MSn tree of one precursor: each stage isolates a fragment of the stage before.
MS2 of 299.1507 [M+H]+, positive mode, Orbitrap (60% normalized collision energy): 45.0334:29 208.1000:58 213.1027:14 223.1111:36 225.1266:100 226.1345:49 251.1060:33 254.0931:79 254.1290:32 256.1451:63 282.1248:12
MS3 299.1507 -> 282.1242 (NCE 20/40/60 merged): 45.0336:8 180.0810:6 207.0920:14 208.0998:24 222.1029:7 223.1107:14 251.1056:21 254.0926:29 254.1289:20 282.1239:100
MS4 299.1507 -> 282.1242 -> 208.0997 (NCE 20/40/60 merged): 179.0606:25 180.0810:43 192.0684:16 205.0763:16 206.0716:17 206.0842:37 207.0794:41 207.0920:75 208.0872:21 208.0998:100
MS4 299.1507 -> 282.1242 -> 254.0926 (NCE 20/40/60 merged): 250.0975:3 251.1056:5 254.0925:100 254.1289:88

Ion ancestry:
C16H19N4O2+ -(H3N)-> C16H16N3O2+ -(C2H4NO2)-> C14H12N2+
C16H19N4O2+ -(H3N)-> C16H16N3O2+ -(C2H4)-> C14H12N3O2+
FORMULA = C16H18N4O2
SMILES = COCc1cncc(-c2cnc3c(c2)CCCN3C(N)=O)c1
